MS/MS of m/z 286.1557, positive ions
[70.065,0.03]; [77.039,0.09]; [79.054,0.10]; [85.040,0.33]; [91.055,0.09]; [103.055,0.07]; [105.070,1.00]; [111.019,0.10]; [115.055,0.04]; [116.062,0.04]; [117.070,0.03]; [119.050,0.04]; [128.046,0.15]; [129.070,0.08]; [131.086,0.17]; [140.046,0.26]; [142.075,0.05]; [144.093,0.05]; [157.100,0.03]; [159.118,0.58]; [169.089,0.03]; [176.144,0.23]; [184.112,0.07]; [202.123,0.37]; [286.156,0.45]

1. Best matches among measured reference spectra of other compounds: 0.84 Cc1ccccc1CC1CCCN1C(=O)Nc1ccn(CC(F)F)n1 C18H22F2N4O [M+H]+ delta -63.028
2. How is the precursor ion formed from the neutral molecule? [M+H]+
3. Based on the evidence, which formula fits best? C16H19N3O2
4. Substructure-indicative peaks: 91.055 = benzyl/tropylium, 77.039 = phenyl
5. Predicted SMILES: N1(C(=O)Nc2ccon2)CCCC1Cc1ccc(C)cc1
6. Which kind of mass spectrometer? Bruker timsTOF Pro 2
7. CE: 20/40/60 eV combined
8. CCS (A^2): 158.3
